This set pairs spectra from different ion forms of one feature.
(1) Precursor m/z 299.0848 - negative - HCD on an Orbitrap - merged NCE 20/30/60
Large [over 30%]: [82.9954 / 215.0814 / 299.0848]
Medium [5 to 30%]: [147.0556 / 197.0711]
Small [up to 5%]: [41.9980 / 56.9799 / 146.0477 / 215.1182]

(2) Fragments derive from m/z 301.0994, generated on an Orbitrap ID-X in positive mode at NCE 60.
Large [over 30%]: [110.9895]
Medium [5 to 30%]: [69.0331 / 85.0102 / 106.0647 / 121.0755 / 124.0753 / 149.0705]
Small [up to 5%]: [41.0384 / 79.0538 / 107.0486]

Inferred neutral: 300.0921 from 299.0848 as [M-H]-; 300.0921 from 301.0994 as [M+H]+
- What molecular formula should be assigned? C16H16N2O2S
- What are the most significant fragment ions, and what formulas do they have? from the [M-H]- precursor, 215.0814 C12H11N2O2-, 197.0711 C12H9N2O-, 147.0556 C8H7N2O-, 82.9954 C4H3S-
- Structure, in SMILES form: Cc1c(NC(=O)c2cccs2)cccc1NC(=O)C1CC1
- Best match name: N-{3-[(cyclopropylcarbonyl)amino]-2-methylphenyl}thiophene-2-carboxamide
